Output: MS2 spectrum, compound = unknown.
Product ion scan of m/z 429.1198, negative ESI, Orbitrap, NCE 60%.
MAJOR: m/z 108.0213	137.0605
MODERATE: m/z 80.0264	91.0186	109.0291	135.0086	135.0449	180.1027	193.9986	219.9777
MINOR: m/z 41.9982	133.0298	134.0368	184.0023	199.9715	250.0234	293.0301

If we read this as [M-H]-, the neutral should be 429.1198 + 1.0073 = 430.1271 Da.
Mass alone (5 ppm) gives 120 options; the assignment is C20H22ClF3N2O3, error -0.1 ppm, RDBE 9.
What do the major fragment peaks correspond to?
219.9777 C8H2ClF3NO-, loss of C12H19NO2
199.9715 C8HClF2NO-, loss of C12H20FNO2
193.9986 C7H4ClF3N-, loss of C13H17NO3
180.1027 C10H14NO2-, loss of C10H7ClF3NO
137.0605 C8H9O2-, loss of C12H12ClF3N2O
135.0449 C8H7O2-, loss of C12H14ClF3N2O
Final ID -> CCOc1cccc(OCCN(C)C)c1C(=O)Nc1ccc(Cl)c(C(F)(F)F)c1 | C20H22ClF3N2O3
